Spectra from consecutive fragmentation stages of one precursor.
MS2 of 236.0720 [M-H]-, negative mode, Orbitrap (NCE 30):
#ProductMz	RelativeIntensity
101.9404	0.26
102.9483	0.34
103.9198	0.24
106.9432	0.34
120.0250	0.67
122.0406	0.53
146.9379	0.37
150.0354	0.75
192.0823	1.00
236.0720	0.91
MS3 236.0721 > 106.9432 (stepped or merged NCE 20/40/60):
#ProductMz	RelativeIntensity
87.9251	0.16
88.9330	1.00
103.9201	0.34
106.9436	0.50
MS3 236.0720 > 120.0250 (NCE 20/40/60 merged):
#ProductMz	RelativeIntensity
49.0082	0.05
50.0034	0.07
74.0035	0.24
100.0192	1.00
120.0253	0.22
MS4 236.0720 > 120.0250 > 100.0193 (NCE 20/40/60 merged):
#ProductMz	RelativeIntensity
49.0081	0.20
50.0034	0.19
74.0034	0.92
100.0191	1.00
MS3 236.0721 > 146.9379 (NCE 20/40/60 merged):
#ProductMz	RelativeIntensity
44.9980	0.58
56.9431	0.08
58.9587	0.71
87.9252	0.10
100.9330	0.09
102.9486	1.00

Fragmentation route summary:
C12H11FNO3- -(C5H8O3)-> C7H3FN- -(FH)-> C7H2N-
Question: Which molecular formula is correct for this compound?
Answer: C12H12FNO3
Question: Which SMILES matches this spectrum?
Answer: O=C(O)C1CC(=O)N(Cc2cccc(F)c2)C1
